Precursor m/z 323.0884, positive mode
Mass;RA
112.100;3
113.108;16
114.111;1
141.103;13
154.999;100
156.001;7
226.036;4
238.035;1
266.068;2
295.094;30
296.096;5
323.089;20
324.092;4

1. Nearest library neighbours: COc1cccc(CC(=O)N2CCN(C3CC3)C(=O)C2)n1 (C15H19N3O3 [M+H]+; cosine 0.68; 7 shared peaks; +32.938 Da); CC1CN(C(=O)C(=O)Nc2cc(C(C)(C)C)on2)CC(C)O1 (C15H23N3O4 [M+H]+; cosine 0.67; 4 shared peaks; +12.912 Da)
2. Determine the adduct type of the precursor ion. [M+H]+
3. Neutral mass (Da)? 322.0810
4. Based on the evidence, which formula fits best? C15H18N2O2S2
5. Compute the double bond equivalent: 8
6. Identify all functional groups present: amide; lactam; thioether; piperazine; thiophene
7. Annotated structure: O=C(C1SCCc2sccc21)N1CCN(C2CC2)C(=O)C1
8. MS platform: Bruker timsTOF Pro 2
9. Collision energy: 20 eV
10. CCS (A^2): 173.1
